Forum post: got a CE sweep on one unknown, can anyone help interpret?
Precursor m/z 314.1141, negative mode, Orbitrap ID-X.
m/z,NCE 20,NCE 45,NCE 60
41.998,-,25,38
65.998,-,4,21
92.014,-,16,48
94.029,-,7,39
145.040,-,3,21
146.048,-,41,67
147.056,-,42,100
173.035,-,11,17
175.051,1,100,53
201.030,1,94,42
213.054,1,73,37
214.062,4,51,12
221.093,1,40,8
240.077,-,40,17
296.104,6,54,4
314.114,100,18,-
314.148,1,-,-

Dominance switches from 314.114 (C16H16N3O4-) to 147.056 (C8H7N2O-) across the collision energy range.
ADDUCT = [M-H]-
FRAGMENTS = 296.104 C16H14N3O3-, 240.077 C13H10N3O2-, 214.062 C11H8N3O2-, 213.054 C11H7N3O2-, 201.030 C10H5N2O3-, 175.051 C9H7N2O2-, 173.035 C9H5N2O2-, 147.056 C8H7N2O-
FORMULA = C16H17N3O4
SMILES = Cc1nc(-c2ccco2)[nH]c(=O)c1C(=O)N1CCC2CC2(O)C1
